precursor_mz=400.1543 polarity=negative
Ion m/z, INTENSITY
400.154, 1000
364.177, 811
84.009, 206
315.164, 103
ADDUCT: [M+Cl]-
NEUTRAL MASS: 365.1852
CANDIDATE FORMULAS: C12H24F5N5O2 (-0.3 ppm), C20H23N5O2 (-0.8 ppm), C17H32FNO2S2 (-2.6 ppm); 20 CHNOPSFCl formulas within 5 ppm
FORMULA: C20H23N5O2
PRECURSOR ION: C20H23ClN5O2-
FRAGMENTS: 364.177 C20H22N5O2-
NEUTRAL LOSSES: ClH (hydrogen chloride) to 364.177
SMILES: Cc1cc(C2CCCN(C(=O)Cn3cc(C(N)=O)c4ccccc43)C2)n[nH]1
INSTRUMENT: Orbitrap ID-X
COLLISION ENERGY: NCE 15%
